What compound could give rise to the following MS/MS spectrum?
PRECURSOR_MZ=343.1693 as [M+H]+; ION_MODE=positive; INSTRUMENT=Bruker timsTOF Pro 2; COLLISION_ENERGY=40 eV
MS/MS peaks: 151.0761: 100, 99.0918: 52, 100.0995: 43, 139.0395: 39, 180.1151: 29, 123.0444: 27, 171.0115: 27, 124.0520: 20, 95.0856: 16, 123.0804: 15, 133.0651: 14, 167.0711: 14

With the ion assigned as [M+H]+, the free molecule has mass 343.1693 - 1.0073 = 342.1620.
With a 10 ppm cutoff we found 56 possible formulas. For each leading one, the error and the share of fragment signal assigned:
C15H24FN4O2P -0.2 ppm, 87%
C16H24ClFN4O -0.7 ppm, 87%
C14H20F2N6O2 +1.3 ppm, 87%
C16H26N2O4S +2.0 ppm, 100%
C14H23FN6OS -5.2 ppm, 93%
C16H26N2O4S explains the most fragment signal, so it is taken as the formula (+2.0 ppm, 5 rings plus double bonds).
My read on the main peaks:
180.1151 C11H16O2+, loss of C5H11N2O2S
151.0761 C9H11O2+, loss of C7H16N2O2S
133.0651 C9H9O+, loss of C7H18N2O3S
123.0804 C8H11O+, loss of C8H16N2O3S
100.0995 C5H12N2+, loss of C11H15O4S
99.0918 C5H11N2+, loss of C11H16O4S
Cleavage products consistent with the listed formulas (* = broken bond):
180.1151 *c1cc(OCC)c(C)cc1OCC
100.0995 *N1CCN(C)CC1
99.0918 *N1CCN(C)CC1
Structure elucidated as CCOc1cc(S(=O)(=O)N2CCN(C)CC2)c(OCC)cc1C; its formula is C16H26N2O4S.
